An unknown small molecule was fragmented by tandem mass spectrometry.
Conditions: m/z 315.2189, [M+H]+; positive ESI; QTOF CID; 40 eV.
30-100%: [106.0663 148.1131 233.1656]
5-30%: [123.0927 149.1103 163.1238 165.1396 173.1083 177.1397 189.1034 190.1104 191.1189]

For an [M+H]+ ion, the uncharged species has mass 315.2189 - 1.0073 = 314.2116 Da.
Candidates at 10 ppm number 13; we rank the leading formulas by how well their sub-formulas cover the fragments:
C18H26N4O +3.1 ppm, 97%
C11H23FN10 +8.0 ppm, 78%
C8H24F2N10O +4.3 ppm, 52%
C16H31N2O2P -2.2 ppm, 43%
C15H27FN4O2 -0.6 ppm, 40%
C11H23FN10 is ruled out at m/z 191.1189, a fragment that C18H26N4O explains as C11H15N2O+.
C18H26N4O was retained as the molecular formula: +3.1 ppm, RDBE 8, best fragment agreement.
Sub-formulas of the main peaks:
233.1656 C14H21N2O+, loss of C4H6N2
191.1189 C11H15N2O+, loss of C7H12N2
190.1104 C11H14N2O+, loss of C7H13N2
189.1034 C11H13N2O+, loss of C7H14N2
177.1397 C11H17N2+, loss of C7H10N2O
165.1396 C10H17N2+, loss of C8H10N2O
148.1131 C10H14N+, loss of C8H13N3O
123.0927 C7H11N2+, loss of C11H16N2O
106.0663 C7H8N+, loss of C11H19N3O
Note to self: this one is Cc1nccn1CCCC(=O)Nc1cccc(N(C)C(C)C)c1, C18H26N4O.
